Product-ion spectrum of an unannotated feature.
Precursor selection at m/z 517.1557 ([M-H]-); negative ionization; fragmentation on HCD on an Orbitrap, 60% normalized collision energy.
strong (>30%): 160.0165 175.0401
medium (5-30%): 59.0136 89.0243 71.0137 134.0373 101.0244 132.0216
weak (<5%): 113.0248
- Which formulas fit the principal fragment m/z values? 175.0401 C10H7O3-, 160.0165 C9H4O3-, 59.0136 C2H3O2-
- m/z 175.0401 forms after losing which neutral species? C12H22O11
- Suggest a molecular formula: C22H30O14
- DBE: 8
- Natural-product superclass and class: Shikimates and Phenylpropanoids; Phenylpropanoids (C6-C3)
- SMILES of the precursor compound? COc1cc(C=CC(=O)OC2C(O)C(CO)OC2(CO)OC2OC(CO)C(O)C(O)C2O)ccc1O
- Name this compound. Sibiricose A5
